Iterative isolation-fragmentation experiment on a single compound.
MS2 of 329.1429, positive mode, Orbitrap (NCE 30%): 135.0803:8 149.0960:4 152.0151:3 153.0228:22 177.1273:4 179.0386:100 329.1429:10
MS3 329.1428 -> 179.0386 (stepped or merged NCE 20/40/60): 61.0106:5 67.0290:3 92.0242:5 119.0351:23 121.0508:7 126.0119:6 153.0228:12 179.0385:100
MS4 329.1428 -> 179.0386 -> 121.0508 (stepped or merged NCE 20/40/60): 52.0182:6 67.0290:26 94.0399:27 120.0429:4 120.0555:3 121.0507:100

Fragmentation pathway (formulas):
C17H21N4OS+ -(C10H14O)-> C7H7N4S+ -(C2H2S)-> C5H5N4+
Adduct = [M+H]+
Formula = C17H20N4OS
Smiles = Cc1ccc(C(C)C)c(OCCSc2ncnc3nc[nH]c23)c1
